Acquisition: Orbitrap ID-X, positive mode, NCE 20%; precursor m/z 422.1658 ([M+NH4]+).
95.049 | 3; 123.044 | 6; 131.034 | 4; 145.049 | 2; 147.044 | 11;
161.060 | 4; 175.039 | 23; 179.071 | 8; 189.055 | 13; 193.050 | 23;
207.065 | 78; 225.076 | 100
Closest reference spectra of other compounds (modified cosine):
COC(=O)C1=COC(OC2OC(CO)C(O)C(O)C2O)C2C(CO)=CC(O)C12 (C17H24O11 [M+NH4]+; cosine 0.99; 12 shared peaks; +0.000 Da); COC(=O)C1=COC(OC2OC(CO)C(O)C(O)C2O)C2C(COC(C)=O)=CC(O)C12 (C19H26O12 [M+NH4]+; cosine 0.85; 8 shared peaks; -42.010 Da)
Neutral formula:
C17H24O11
What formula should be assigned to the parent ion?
C17H28NO11+
Major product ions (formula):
225.076 C11H13O5+; 207.065 C11H11O4+; 175.039 C10H7O3+
How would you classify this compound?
Lipids and lipid-like molecules > Prenol lipids > Terpene glycosides
Which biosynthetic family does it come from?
Terpenoids; Monoterpenoids; Iridoids monoterpenoids
Name:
Gardenoside
SMILES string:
COC(=O)C1=COC(OC2OC(CO)C(O)C(O)C2O)C2C1C=CC2(O)CO
